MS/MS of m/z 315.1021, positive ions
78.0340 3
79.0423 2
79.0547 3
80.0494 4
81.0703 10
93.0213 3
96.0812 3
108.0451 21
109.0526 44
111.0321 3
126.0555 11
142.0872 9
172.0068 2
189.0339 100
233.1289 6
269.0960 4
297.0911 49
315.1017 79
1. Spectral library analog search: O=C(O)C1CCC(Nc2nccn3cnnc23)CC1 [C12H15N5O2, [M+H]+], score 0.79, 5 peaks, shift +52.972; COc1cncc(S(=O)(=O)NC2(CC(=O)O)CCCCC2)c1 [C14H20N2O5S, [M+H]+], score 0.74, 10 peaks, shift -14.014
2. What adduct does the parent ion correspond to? [M+H]+
3. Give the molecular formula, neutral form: C13H18N2O5S
4. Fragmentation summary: 297.0911 C13H17N2O4S+; 269.0960 C12H17N2O3S+; 189.0339 C6H9N2O3S+; 142.0872 C7H12NO2+; 126.0555 C6H8NO2+; 109.0526 C6H7NO+; 108.0451 C6H6NO+; 81.0703 C6H9+
5. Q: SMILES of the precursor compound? COc1cncc(S(=O)(=O)NC2CCCC(C(=O)O)C2)c1
6. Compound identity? 3-(5-methoxypyridine-3-sulfonamido)cyclohexane-1-carboxylic acid
7. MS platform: Bruker timsTOF Pro 2
8. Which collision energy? 20/40/60 eV combined
